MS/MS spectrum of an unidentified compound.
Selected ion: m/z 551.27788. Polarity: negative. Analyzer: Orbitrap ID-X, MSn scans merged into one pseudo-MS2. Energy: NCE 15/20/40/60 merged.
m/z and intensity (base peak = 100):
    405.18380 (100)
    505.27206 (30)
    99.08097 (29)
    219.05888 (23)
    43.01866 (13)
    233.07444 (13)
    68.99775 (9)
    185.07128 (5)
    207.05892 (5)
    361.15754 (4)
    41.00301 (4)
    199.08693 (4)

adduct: [M+HCOO]-
neutral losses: CH2O2 (formic acid from the adduct) to 505.27206
formula: C27H42N2O5S
smiles: CC(=Cc1csc(C)n1)C1CC2OC2(C)CCCC(C)C(O)C(C)C(=O)C(C)(C)C(O)CC(=O)N1
name: Ixabepilone
